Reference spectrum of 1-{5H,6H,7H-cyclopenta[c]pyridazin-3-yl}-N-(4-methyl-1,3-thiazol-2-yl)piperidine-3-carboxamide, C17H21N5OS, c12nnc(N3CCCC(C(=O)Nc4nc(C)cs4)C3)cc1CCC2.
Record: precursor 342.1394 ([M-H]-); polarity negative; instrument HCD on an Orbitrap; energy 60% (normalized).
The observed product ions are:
>30%	113.017 [C4H5N2S-] 160.087 [C9H10N3-] 270.135
5-30%	41.014 112.009 [C4H4N2S-] 134.071 [C7H8N3-]
